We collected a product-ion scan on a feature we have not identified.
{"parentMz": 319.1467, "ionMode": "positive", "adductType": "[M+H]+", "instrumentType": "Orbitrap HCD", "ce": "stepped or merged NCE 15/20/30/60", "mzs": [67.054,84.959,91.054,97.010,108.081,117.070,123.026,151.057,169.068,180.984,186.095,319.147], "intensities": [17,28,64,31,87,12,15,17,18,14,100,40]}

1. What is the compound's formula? C17H22N2O2S
2. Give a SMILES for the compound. O=C(NCCC(CCO)c1cccs1)NCc1ccccc1
